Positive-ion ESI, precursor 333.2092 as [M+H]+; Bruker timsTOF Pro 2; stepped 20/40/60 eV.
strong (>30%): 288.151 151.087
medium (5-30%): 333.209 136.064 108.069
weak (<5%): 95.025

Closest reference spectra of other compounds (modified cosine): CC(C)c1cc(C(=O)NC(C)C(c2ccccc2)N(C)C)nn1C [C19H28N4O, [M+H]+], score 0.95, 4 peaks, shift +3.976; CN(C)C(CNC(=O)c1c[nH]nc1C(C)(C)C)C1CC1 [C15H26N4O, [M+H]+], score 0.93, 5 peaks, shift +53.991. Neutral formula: C18H25FN4O. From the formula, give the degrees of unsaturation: 8. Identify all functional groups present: amide; tertiary amine; benzene ring; pyrazole; aryl fluoride. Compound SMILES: CN(C)C(CNC(=O)c1cc(C(C)(C)C)n[nH]1)c1cccc(F)c1.
